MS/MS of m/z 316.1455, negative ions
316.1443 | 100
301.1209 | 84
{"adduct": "[M-H]-", "formula": "C20H19N3O", "fragments": "301.1209 C19H15N3O-", "smiles": "COc1cc(=C2C=c3ccccc3=N2)[nH]c1=Cc1[nH]c(C)cc1C", "name": "Obatoclax", "instrument": "Orbitrap ID-X", "collision_energy": "NCE 20%"}
